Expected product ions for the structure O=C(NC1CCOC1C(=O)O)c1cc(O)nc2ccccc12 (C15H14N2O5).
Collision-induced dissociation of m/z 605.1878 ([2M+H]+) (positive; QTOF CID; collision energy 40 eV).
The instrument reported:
(303.0981 100) <C15H15N2O5+>,(257.0923 22) <C14H13N2O3+>,(190.0503 12),(172.0397 8) <C10H6NO2+>
